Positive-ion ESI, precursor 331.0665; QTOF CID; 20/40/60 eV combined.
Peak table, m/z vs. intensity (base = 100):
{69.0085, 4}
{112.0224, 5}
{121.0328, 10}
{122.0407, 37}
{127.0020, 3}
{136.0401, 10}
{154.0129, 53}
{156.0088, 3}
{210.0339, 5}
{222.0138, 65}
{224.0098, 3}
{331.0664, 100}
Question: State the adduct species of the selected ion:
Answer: [M+H]+
Question: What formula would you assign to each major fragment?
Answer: 222.0138 C9H5FN3OS+; 136.0401 C7H6NO2+
Question: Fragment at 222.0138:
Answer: C9H5FN3OS+
Question: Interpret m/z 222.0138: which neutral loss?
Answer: C6H7NO
Question: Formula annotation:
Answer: C15H11FN4O2S
Question: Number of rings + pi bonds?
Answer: 12
Question: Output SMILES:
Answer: c1(-c2ccc(F)cc2)nsc(NC(=O)c2cc(C3CC3)on2)n1
Question: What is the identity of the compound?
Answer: 5-cyclopropyl-N-[3-(4-fluorophenyl)-1,2,4-thiadiazol-5-yl]-1,2-oxazole-3-carboxamide
